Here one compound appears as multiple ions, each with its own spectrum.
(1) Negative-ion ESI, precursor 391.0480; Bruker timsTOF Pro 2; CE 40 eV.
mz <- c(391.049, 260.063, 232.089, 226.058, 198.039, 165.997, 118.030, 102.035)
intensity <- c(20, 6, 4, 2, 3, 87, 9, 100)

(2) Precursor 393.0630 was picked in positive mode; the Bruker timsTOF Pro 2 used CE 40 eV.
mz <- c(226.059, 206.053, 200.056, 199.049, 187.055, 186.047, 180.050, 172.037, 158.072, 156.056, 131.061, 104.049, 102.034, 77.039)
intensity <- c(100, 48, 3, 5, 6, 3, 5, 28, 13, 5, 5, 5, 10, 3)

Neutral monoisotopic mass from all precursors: 392.0553 from 391.0480 as [M-H]-; 392.0557 from 393.0630 as [M+H]+.
Formula	C17H11F3N4O2S
Fragments	from the [M-H]- precursor, 165.997 C7H4NO2S-; 102.035 C7H4N-
Smiles	N#Cc1cccc(S(=O)(=O)Nc2cnn(-c3ccccc3)c2C(F)(F)F)c1
